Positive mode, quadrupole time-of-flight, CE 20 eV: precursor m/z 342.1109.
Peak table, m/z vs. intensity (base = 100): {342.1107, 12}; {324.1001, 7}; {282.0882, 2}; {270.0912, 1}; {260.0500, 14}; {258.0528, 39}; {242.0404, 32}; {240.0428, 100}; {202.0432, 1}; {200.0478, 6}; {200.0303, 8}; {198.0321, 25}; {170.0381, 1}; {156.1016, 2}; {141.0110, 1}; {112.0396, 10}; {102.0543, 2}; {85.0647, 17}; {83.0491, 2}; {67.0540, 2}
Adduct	[M+H]+
Formula	C16H20ClNO5
Smiles	C(CN(C(=O)COc1ccccc1Cl)C1CCOCC1)C(=O)O
